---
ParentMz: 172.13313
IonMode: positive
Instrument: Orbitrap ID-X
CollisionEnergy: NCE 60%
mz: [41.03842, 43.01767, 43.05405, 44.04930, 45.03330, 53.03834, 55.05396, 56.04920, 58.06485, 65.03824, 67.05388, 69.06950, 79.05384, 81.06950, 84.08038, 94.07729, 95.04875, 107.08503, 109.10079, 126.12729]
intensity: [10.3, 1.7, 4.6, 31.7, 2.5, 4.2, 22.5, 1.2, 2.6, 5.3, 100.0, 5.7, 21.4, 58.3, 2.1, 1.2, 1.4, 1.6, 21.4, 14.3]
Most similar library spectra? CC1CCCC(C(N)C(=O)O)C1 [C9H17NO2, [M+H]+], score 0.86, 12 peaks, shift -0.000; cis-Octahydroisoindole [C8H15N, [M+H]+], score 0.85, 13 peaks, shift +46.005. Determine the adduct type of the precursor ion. [M+H]+. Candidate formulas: C9H17NO2 (-0.4 ppm). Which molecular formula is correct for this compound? C9H17NO2. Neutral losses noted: CH2O2 (formic acid (or H2O + CO)) to 126.12729. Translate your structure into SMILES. C(=O)(O)C(C)(N)C1CCCCC1.
